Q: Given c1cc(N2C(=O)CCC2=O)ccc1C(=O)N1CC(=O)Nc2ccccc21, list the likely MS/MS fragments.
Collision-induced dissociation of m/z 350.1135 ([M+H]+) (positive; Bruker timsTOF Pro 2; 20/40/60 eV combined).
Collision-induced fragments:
  92.0501 3 = C6H6N+
  104.0499 6 = C7H6N+
  120.0451 16 = C7H6NO+
  132.0449 18 = C8H6NO+
  146.0604 3 = C9H8NO+
  174.0556 6 = C10H8NO2+
  202.0506 100 = C11H8NO3+
  322.1189 10 = C18H16N3O3+
  350.1136 19 = C19H16N3O4+
